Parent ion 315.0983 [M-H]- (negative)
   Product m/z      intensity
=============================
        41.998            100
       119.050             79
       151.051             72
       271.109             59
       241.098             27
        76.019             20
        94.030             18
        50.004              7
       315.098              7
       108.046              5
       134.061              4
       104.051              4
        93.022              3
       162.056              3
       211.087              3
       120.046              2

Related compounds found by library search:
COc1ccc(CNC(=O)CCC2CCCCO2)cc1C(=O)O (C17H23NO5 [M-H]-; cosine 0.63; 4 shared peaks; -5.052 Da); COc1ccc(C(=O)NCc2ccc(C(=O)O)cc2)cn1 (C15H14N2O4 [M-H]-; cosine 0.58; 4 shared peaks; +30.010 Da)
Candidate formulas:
C16H16N2O5 (-1.1 ppm), C15H22FO2PS (-2.0 ppm), C10H17N6O4P (+2.2 ppm), C10H25N2O3PS2 (+3.7 ppm), C16H19ClF2O2 (+4.5 ppm); 28 CHNOPSFCl formulas within 5 ppm
Assigned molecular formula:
C16H16N2O5
Precursor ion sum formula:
C16H15N2O5-
Identify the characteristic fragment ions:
41.998 = cyanate
What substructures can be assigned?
carboxylic acid, amide, methoxy, benzene ring, pyridine
Best-matching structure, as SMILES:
c1cc(OC)c(C(=O)O)cc1CNC(=O)c1ccc(OC)nc1
Which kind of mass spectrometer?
Orbitrap ID-X, MSn scans merged into one pseudo-MS2
Energy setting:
NCE 15/20/40/60 merged
